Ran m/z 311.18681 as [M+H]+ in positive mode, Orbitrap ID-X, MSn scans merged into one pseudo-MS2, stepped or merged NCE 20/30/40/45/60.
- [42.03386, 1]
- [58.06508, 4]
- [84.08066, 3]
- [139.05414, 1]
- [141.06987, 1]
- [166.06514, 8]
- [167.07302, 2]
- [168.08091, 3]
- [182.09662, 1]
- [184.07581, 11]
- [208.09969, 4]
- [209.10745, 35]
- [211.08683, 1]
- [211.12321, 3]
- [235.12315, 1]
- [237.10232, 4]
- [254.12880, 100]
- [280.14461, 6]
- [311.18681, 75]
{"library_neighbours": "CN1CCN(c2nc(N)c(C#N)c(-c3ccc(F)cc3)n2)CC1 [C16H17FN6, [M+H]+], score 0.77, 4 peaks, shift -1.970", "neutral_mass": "310.1794", "formula": "C18H22N4O", "fragments": "280.14461 C17H18N3O+; 254.12880 C15H16N3O+; 237.10232 C15H13N2O+; 209.10745 C14H13N2+; 208.09969 C14H12N2+; 166.06514 C12H8N+; 84.08066 C5H10N+; 58.06508 C3H8N+", "groups": "amide, tertiary amine, benzene ring, pyridine, piperazine", "smiles": "Cc1ccccc1-c1cc(N2CCN(C)CC2)ncc1C(N)=O"}
